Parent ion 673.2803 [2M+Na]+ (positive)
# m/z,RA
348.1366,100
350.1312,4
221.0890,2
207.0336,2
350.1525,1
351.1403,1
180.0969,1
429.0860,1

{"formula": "C15H23N3O3S", "precursor_ion": "C30H46N6NaO6S2+", "rdbe": "6", "instrument": "Bruker timsTOF Pro 2", "collision_energy": "40 eV", "ccs": "236.4"}
